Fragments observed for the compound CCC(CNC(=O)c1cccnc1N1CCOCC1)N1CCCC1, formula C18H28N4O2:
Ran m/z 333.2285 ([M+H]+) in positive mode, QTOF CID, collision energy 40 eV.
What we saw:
over 30%:
145.0767 161.0716 191.0820 262.1551
5 to 30%:
126.1283 133.0766 147.0559 163.0860
Collision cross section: 180.9
